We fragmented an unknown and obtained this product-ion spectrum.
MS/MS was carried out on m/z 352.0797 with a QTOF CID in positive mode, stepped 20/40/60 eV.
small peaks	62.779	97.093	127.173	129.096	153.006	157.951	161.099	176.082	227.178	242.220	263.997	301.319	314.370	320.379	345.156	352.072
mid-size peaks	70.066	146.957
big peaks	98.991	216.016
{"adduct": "[M+H-CH3OH]+", "formula": "C16H21N3O4S2", "smiles": "COC1(c2noc(C3CCCN3S(=O)(=O)c3cccs3)n2)CCCC1"}
